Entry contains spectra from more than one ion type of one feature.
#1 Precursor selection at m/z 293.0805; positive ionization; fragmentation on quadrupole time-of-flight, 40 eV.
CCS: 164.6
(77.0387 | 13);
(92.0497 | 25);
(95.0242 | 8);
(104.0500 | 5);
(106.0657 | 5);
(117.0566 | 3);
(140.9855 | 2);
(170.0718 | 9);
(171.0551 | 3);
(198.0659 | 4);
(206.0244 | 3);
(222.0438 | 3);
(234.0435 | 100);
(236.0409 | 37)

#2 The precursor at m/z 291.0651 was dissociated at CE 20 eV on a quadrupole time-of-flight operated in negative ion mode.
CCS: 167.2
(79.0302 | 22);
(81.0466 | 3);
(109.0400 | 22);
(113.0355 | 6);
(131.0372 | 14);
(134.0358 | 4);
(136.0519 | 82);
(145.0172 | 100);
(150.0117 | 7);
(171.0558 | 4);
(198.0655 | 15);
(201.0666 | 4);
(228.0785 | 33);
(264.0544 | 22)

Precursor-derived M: 292.0732 from 293.0805 as [M+H]+, 292.0724 from 291.0651 as [M-H]-.
- Deduce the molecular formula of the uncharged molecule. C13H13ClN4O2
- Formula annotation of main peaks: from the [M-H]- precursor, 264.0544 C12H11ClN3O2-; 228.0785 C12H10N3O2-; 198.0655 C11H8N3O-; 171.0558 C10H7N2O-; 131.0372 C6H3N4-
- What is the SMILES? CNC(=O)CNc1cnn(-c2ccccc2)c(=O)c1Cl
